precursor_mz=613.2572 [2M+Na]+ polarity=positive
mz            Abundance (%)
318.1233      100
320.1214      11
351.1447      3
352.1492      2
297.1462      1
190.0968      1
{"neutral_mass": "295.1339", "formula": "C16H22ClNO2", "name": "1-(4-chloro-3-methylbenzoyl)-6,6-dimethylazepan-4-ol", "smiles": "Cc1cc(C(=O)N2CCC(O)CC(C)(C)C2)ccc1Cl", "instrument": "Bruker timsTOF Pro 2", "collision_energy": "20/40/60 eV combined", "ccs": "251.7"}
